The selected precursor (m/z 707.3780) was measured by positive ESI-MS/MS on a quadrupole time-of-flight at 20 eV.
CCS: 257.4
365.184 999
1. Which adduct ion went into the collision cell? [2M+Na]+
2. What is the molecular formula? C20H26N2O3
